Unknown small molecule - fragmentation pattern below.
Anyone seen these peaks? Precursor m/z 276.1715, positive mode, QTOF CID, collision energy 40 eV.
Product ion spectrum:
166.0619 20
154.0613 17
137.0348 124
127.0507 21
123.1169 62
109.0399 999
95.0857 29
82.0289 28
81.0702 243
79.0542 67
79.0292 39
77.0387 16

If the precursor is [M+H]+, then M = 276.1715 - 1.0073 = 275.1642 Da.
10 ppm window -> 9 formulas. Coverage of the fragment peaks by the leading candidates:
C12H22FN3O3 -1.1 ppm, 27%
C15H21N3O2 +3.1 ppm, 100%
C10H22ClN7 +6.2 ppm, 85%
C8H18FN9O +8.7 ppm, 85%
We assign C15H21N3O2, which fits the MS/MS peaks best (+3.1 ppm; RDBE = 7).
Taking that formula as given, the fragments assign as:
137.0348 C6H5N2O2+, loss of C9H17N
123.1169 C9H15+, loss of C6H7N3O2
109.0399 C5H5N2O+, loss of C10H17NO
81.0702 C6H9+, loss of C9H13N3O2
79.0542 C6H7+, loss of C9H15N3O2
79.0292 C4H3N2+, loss of C11H19NO2
Pieces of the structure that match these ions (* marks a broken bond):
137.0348 *C(=O)c1cncc(OC)n1
123.1169 *CC1(C(*)C(C)C)CCC1
109.0399 *c1cncc(OC)n1
79.0292 *c1cncc(*)n1
The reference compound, C(=O)(c1cncc(OC)n1)N1CC2(CCC2)C1C(C)C, has the formula C15H21N3O2.
